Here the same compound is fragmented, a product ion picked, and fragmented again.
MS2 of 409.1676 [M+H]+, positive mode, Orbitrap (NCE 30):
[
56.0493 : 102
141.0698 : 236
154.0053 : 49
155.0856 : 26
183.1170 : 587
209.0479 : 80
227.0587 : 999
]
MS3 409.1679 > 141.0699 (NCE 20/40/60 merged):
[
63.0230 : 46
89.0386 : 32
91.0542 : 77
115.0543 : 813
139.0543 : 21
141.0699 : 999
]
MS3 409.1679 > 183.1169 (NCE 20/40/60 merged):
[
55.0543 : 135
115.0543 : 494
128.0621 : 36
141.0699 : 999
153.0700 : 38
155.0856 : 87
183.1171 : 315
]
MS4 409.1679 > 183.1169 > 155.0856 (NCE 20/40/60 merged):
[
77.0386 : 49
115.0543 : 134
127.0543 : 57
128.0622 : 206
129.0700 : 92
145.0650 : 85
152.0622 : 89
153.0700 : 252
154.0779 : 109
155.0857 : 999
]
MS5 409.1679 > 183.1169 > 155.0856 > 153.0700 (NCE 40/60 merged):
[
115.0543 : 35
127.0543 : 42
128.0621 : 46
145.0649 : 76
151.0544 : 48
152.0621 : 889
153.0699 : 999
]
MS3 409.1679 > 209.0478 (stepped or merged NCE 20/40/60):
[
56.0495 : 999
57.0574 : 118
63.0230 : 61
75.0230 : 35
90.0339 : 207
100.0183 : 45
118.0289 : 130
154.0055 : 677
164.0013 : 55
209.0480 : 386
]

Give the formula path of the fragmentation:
C24H26ClN2O2+ -(C13H17ClN2O2)-> C11H9+
C24H26ClN2O2+ -(C10H11ClN2O2)-> C14H15+ -(C2H4)-> C12H11+ -(H2)-> C12H9+
C24H26ClN2O2+ -(C14H16O)-> C10H10ClN2O+
Question: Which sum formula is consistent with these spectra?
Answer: C24H25ClN2O2
Question: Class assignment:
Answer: Benzenoids > Naphthalenes
Question: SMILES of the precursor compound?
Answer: c1(Cl)cccc(OCC(O)CNC(C)(C)Cc2ccc3ccccc3c2)c1C#N
